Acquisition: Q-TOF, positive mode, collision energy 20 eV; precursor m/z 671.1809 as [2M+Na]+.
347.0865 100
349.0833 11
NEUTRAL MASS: 324.0966
FORMULA: C15H20N2O2S2
